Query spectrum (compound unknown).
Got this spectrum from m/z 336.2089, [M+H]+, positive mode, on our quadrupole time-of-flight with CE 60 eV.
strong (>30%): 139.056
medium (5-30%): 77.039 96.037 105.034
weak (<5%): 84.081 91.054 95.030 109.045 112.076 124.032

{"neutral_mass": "335.2009", "precursor_ion": "C18H27FN3O2+", "fragments": "139.056 C8H8FO+; 109.045 C7H6F+; 105.034 C7H5O+; 96.037 C6H5F+; 77.039 C6H5+", "diagnostic_ions": "109.045 = fluorobenzyl, 91.054 = benzyl/tropylium, 77.039 = phenyl", "formula": "C18H26FN3O2", "rdbe": "7", "groups": "amide; methoxy; primary amine; tertiary amine; benzene ring; piperazine; aryl fluoride", "smiles": "COc1ccc(CN2CCN(C(=O)C3CCC(N)C3)CC2)cc1F"}
